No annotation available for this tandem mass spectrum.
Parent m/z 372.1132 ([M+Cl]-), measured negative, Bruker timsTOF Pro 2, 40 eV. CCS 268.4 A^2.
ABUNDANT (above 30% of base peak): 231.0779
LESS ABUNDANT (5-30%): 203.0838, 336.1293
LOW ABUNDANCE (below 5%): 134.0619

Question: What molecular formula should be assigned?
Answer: C19H19N3O3
Question: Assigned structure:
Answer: O=C(Nc1cnc2c(c1)COCC2)C1CC(=O)N(c2ccccc2)C1
